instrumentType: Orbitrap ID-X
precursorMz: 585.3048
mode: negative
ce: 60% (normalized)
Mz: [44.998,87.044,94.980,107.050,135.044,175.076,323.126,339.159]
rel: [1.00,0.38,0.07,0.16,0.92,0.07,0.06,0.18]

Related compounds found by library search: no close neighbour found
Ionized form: [M+HCOO]-
Formula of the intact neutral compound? C32H44O7
Product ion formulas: 135.044 C8H7O2-, 87.044 C4H7O2-, 44.998 CHO2-
What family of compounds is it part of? Lipids and lipid-like molecules > Steroids and steroid derivatives > Pregnane steroids
What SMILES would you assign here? CC(C)C(=O)OCC(=O)C12OC(C3CCCCC3)OC1CC1C3CCC4=CC(=O)C=CC4(C)C3C(O)CC12C
Identify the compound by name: Ciclesonide
